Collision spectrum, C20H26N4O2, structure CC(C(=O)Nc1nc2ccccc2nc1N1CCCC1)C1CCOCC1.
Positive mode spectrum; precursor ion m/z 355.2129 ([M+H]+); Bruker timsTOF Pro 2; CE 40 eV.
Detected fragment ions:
- HIGH (> 30 %): 83.0497 [C5H7O+], 146.0717 [C8H8N3+], 215.1300 [C12H15N4+]
- MID (5–30 %): 95.0859 [C7H11+], 97.0652 [C6H9O+], 113.0964 [C7H13O+], 198.1032 [C12H12N3+]
- LOW (≤ 5 %): 83.0860 [C6H11+], 93.0707 [C7H9+], 119.0610, 213.1141 [C12H13N4+], 286.1554 [C16H20N3O2+]
Ion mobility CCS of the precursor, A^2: 190.1
